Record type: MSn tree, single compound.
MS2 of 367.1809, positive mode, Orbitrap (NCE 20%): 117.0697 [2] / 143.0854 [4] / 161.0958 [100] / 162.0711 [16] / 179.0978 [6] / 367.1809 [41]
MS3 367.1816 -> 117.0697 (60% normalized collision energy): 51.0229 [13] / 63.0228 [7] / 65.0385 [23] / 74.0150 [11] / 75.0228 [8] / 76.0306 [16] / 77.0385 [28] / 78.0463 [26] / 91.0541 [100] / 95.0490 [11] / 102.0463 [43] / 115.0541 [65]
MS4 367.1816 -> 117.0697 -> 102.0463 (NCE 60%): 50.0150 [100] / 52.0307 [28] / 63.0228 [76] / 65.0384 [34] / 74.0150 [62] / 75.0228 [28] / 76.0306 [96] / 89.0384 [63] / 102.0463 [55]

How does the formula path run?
C22H24FN2O2+ -(C13H15FN2O2)-> C9H9+ -(CH3)-> C8H6+
{"adduct": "[M+H]+", "formula": "C22H23FN2O2", "smiles": "O=C(NCCc1c[nH]c2ccc(F)cc12)C1(c2ccccc2)CCOCC1"}
